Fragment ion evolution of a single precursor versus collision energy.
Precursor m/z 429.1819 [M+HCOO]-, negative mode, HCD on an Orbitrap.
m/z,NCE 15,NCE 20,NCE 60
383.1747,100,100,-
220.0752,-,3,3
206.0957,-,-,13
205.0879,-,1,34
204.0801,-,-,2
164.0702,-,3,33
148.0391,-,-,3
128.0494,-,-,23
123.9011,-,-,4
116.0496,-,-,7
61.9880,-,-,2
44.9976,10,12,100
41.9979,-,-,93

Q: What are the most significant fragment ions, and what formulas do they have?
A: 383.1747 C25H23N2O2-; 206.0957 C15H12N-; 164.0702 C9H10NO2-; 128.0494 C9H6N-; 41.9979 CNO-
Q: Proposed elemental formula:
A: C25H24N2O2
Q: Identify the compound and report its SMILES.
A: CCOc1ccc(C(=O)NCC(c2ccccc2)c2c[nH]c3ccccc23)cc1
Q: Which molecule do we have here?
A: 4-ethoxy-N-[2-(1H-indol-3-yl)-2-phenylethyl]benzamide
